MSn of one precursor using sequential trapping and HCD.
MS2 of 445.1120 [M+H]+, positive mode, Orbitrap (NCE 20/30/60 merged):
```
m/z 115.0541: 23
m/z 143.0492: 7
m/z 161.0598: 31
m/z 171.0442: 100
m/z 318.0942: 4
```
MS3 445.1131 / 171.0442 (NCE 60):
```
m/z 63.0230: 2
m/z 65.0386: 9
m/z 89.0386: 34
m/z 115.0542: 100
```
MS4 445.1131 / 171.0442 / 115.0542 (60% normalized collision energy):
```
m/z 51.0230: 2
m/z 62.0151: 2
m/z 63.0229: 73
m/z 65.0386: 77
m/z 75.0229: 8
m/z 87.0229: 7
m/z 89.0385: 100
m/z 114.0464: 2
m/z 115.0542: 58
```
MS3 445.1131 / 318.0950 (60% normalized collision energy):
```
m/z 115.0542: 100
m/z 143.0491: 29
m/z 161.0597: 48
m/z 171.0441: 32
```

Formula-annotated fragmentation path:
C23H20ClF2N2O3+, minus C12H13ClF2N2O gives C11H7O2+, minus C2O2 gives C9H7+
C23H20ClF2N2O3+, minus C6H6ClN gives C17H14F2NO3+
{"formula": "C23H19ClF2N2O3", "class": "Benzoyl derivatives", "smiles": "c1cc(C(=O)N2CC(C(=O)Nc3ccc(Cl)cc3)CC(F)(F)C2)cc(-c2ccco2)c1"}
